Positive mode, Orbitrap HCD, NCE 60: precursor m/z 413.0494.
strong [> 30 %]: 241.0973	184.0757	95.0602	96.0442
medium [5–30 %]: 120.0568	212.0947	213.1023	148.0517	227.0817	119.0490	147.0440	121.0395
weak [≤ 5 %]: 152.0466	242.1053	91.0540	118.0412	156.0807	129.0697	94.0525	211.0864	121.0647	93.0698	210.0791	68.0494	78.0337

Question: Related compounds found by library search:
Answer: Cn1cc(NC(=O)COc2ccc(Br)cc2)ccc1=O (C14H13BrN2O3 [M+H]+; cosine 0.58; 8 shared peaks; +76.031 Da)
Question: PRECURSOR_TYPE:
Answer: [M+H]+
Question: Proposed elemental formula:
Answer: C20H17BrN2O3
Question: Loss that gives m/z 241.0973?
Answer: C6H5BrO
Question: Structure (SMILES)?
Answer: COc1ccc(C(=O)Nc2cccnc2)cc1COc1ccccc1Br
Question: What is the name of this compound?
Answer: 3-[(2-bromophenoxy)methyl]-4-methoxy-N-(3-pyridinyl)benzamide
